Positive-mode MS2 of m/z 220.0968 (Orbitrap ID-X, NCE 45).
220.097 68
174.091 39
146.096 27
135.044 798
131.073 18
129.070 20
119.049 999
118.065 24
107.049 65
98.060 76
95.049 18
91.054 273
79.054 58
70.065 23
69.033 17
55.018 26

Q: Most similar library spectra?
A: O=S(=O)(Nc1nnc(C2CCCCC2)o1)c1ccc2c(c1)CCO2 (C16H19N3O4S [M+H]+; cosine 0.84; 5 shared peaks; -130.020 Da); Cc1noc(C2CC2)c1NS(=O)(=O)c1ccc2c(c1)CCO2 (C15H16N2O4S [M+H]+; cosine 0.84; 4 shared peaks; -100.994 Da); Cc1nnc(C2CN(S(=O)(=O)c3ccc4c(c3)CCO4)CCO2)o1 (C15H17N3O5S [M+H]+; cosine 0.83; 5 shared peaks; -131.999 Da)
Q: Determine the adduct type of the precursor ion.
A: [M+H]+
Q: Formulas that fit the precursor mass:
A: C12H13NO3 (-0.1 ppm), C10H15F2NS (+0.9 ppm), C7H14ClN5O (+3.8 ppm); 4 CHNOPSFCl formulas within 5 ppm
Q: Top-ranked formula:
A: C12H13NO3
Q: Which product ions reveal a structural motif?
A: 91.054 = benzyl/tropylium, 70.065 = pyrrolinium (proline/pyrrolidine immonium)
Q: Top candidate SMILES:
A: O=C(O)c1cccc(CN2CCCC2=O)c1
